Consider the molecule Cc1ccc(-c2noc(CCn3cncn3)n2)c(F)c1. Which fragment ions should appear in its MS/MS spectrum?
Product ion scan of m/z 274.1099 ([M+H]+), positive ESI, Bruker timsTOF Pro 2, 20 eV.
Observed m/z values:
# DOMINANT (over 30%)
274.1104; 205.0777; 177.0463; 124.0511; 163.0672
# INTERMEDIATE (5 to 30%)
203.0730; 70.0413; 149.0516
# MINOR (up to 5%)
220.1000; 151.0679; 177.0837
Ion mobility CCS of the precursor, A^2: 163.6
